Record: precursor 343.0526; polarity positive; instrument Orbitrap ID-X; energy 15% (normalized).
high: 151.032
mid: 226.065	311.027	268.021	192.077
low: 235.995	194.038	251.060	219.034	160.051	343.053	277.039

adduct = [M+H]+
formula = C12H14N4O4S2
precursor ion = C12H15N4O4S2+
rdbe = 8
class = Benzenoids > Benzene and substituted derivatives
groups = methoxy; aniline nitrogen; carbamate; thiol; benzene ring
smiles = COC(=O)N=C(S)Nc1ccccc1NC(S)=NC(=O)OC
